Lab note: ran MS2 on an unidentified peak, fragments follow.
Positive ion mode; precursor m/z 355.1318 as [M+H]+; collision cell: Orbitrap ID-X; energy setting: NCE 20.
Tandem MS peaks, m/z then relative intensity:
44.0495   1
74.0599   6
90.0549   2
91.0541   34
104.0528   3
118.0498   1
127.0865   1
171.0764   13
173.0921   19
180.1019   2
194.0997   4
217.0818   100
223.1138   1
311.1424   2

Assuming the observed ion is [M+H]+, M is 355.1318 - 1.0073 = 354.1245 Da.
Searched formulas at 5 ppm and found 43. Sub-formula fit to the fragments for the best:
C14H24F2N2O2S2 -0.6 ppm, 99%
C16H22N2O5S -1.2 ppm, 99%
C13H23FN2O6S -4.4 ppm, 98%
Tie-break: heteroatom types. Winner C16H22N2O5S (-1.2 ppm, RDBE 7); runner-up C14H24F2N2O2S2 needs more element kinds.
Formulas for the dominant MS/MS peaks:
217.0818 C8H13N2O5+, loss of C8H10S
194.0997 C11H16NS+, loss of C5H7NO5
173.0921 C7H13N2O3+, loss of C9H10O2S
171.0764 C7H11N2O3+, loss of C9H12O2S
91.0541 C7H7+, loss of C9H16N2O5S; benzyl/tropylium
74.0599 C3H8NO+, loss of C13H15NO4S
This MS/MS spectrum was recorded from CSCCC(NC(=O)OCc1ccccc1)C(=O)NC(C)C(=O)O, which has the formula C16H22N2O5S.
